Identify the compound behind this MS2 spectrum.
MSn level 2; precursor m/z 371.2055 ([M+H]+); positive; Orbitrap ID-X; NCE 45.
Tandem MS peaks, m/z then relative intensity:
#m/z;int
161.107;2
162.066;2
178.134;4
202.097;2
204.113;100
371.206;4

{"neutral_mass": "370.1980", "precursor_ion": "C18H26F3N4O+", "fragments": "204.113 C11H14N3O+; 178.134 C10H16N3+", "formula": "C18H25F3N4O", "rdbe": "7", "groups": "urea; pyridine; pyrrolidine; trifluoromethyl", "smiles": "O=C(NCc1ccnc(N2CCCC2)c1)NC1CCC(C(F)(F)F)CC1"}
